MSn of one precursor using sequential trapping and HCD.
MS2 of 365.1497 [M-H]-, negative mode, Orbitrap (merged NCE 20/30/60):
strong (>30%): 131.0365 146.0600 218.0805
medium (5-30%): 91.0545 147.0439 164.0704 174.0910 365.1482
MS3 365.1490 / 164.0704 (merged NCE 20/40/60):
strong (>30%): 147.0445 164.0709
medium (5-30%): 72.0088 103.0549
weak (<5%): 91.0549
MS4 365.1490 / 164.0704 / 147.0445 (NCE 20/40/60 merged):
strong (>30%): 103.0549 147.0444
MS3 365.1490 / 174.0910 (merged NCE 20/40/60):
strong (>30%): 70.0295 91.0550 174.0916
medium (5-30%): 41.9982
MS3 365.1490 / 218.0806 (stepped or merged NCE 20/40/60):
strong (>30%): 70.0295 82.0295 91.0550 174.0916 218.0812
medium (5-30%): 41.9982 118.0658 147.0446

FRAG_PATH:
C21H21N2O4-, minus C9H9NO gives C12H12NO3-
Formula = C21H22N2O4
Class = Organic acids and derivatives > Carboxylic acids and derivatives > Amino acids, peptides, and analogues
Smiles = c12cccc(OC)c1n(CCC(=O)NC(Cc1ccccc1)C(=O)O)cc2
Name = EiM08-13459
